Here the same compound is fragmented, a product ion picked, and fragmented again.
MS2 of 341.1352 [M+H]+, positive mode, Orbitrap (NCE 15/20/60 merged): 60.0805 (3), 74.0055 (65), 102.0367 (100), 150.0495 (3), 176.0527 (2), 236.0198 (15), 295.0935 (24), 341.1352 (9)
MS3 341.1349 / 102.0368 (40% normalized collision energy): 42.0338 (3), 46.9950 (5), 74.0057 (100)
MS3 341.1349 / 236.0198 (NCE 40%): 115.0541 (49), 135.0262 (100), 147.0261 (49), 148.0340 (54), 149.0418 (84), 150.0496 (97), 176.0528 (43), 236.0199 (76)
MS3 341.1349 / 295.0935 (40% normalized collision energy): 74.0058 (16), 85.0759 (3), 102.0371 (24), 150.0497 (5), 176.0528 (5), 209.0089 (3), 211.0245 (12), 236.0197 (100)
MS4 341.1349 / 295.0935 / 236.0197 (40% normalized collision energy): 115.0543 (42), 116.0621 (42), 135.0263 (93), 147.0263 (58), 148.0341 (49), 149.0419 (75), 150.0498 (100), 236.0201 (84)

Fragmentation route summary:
C16H25N2O2S2+, minus C12H17NO2S gives C4H8NS+
C16H25N2O2S2+, minus C5H15NO gives C11H10NOS2+
C16H25N2O2S2+, minus C2H6O gives C14H19N2OS2+, minus C3H9N gives C11H10NOS2+
formula: C16H24N2O2S2
smiles: C1CCc2sc(NC(=S)N(C)CC)c(C(=O)OCC)c2C1C
